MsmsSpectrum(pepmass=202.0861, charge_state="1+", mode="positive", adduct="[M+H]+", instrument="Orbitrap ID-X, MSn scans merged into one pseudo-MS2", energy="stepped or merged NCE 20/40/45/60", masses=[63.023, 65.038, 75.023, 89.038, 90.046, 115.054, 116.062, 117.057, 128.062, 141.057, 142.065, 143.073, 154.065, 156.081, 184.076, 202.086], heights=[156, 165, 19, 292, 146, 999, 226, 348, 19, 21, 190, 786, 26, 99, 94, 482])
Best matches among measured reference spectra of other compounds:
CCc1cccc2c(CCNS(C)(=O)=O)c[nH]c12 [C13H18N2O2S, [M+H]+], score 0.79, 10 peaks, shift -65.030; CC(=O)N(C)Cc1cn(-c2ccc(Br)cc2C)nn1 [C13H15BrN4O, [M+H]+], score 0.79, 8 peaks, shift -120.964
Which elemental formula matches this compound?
C12H11NO2
Which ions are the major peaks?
156.081 C11H10N+; 143.073 C10H9N+; 142.065 C10H8N+
Translate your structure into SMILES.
O=C(O)CCc1cnc2ccccc2c1
Name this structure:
3-(QUINOLIN-3-YL)PROPANOIC ACID
